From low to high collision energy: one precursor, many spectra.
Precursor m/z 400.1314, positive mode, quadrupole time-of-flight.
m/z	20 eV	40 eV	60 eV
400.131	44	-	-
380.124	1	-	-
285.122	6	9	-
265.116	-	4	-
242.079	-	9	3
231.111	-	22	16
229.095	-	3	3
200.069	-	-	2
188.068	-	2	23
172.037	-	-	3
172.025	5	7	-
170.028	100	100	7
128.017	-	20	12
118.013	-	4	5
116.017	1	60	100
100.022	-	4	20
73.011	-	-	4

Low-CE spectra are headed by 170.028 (C7H8NO2S+); high-CE spectra are headed by 116.017 (C4H6NOS+).
Adduct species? [M+H]+. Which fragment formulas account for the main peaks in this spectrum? 231.111 C11H14F3N2+, 188.068 C9H9F3N+, 170.028 C7H8NO2S+, 128.017 C5H6NOS+, 116.017 C4H6NOS+, 100.022 C4H6NS+. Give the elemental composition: C18H20F3N3O2S. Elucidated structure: Cc1csc(=O)n1CCC(=O)N1CCN(c2cccc(C(F)(F)F)c2)CC1. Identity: 4-methyl-3-(3-oxo-3-{4-[3-(trifluoromethyl)phenyl]piperazin-1-yl}propyl)-2,3-dihydro-1,3-thiazol-2-one.
